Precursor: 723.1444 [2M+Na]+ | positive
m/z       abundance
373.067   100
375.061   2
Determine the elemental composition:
C13H19FN2O4S2
MS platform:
Bruker timsTOF Pro 2
Energy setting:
60 eV
Collision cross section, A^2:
243.1
